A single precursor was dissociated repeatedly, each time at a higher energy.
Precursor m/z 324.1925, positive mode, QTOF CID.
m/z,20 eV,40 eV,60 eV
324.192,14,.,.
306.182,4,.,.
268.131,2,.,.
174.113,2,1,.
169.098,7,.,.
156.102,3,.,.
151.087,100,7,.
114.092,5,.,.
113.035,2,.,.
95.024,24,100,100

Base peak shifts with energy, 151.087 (C8H11N2O+) first, then 95.024 (C4H3N2O+) at the top of the ramp.
1. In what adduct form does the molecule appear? [M+H]+
2. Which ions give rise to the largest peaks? 151.087 C8H11N2O+, 95.024 C4H3N2O+
3. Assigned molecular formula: C16H25N3O4
4. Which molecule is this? 3-[1-(1-tert-butyl-1H-pyrazol-4-yl)-N-(oxan-4-yl)formamido]propanoic acid
5. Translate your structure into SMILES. CC(C)(C)n1cc(C(=O)N(CCC(=O)O)C2CCOCC2)cn1
